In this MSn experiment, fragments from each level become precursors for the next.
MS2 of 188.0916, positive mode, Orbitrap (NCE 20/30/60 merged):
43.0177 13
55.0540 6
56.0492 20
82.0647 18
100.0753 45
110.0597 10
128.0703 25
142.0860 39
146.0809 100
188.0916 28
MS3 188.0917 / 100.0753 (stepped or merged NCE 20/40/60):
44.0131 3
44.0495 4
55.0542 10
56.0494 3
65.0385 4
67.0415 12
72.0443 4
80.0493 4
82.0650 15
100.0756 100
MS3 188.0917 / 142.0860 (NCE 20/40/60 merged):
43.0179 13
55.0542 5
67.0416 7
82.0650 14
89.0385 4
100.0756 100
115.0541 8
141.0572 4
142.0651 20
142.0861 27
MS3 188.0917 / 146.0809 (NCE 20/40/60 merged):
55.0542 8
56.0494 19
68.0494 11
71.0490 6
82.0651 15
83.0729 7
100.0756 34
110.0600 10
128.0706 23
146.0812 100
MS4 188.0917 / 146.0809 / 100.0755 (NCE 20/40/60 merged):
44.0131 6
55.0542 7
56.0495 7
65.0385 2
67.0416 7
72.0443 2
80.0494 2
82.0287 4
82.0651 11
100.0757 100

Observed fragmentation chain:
C8H14NO4+, minus C3H4O3 gives C5H10NO+
C8H14NO4+, minus CH2O2 gives C7H12NO2+
C8H14NO4+, minus C2H2O gives C6H12NO3+, minus CH2O2 gives C5H10NO+
Q: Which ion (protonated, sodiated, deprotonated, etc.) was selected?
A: [M+H]+
Q: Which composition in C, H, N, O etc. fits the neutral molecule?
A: C8H13NO4
Q: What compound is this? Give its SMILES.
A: CC(=O)N1CCCC(O)(C(=O)O)C1
